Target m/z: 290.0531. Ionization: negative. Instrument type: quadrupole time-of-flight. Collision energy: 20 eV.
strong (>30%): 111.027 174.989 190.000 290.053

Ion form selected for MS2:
[M-H]-
From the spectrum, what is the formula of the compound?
C11H17NO4S2
Which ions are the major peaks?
190.000 C6H8NO2S2-, 174.989 C6H7O2S2-, 111.027 C6H7S-
Please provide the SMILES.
Cc1cc(C)c(S(=O)(=O)NC(C(=O)O)C(C)C)s1
Assigned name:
(2S)-2-(3,5-dimethylthiophene-2-sulfonamido)-3-methylbutanoic acid
